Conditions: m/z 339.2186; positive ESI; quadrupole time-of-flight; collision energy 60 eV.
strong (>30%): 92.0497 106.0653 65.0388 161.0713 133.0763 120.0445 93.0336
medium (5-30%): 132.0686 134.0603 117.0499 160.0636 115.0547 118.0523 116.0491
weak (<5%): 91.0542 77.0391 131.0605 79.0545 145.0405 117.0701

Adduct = [M+H]+
Diagnostic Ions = 91.0542 = benzyl/tropylium; 77.0391 = phenyl
Formula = C20H26N4O
Groups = amide; tertiary amine; benzene ring; pyrimidine
Smiles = CN(C)C(c1ccccc1)C(C)NC(=O)c1cnc(C)nc1C1CC1
Name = 4-cyclopropyl-N-[1-(dimethylamino)-1-phenylpropan-2-yl]-2-methylpyrimidine-5-carboxamide
